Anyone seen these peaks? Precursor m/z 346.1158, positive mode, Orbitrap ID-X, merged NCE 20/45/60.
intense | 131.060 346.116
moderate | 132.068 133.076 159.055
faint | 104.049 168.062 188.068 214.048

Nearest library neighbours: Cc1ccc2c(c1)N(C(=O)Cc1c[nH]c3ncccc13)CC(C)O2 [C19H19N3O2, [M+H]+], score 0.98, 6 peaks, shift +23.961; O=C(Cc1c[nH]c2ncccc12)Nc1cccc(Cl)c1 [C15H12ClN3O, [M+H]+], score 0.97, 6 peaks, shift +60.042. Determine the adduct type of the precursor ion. [M+H]+. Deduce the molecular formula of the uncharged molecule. C18H14F3N3O. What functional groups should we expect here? amide; benzene ring; pyridine; trifluoromethyl. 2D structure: O=C(Cc1c[nH]c2ncccc12)N1CCc2c1cccc2C(F)(F)F.
